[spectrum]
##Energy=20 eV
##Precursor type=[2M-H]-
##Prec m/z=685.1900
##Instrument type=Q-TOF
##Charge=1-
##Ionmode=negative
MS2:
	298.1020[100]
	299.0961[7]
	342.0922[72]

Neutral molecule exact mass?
343.0991
MolecularFormula:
C17H17N3O3S
Tentative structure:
Cn1c(CCCNC(=O)c2ccc(C(=O)O)s2)nc2ccccc21
